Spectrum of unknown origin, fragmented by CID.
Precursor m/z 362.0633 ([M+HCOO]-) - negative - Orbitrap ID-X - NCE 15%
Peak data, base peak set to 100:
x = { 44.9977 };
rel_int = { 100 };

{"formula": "C12H11ClF3N5", "name": "4-{3-[(4-chloro-1H-pyrazol-1-yl)methyl]azetidin-1-yl}-6-(trifluoromethyl)pyrimidine", "smiles": "n1cnc(C(F)(F)F)cc1N1CC(Cn2cc(Cl)cn2)C1"}
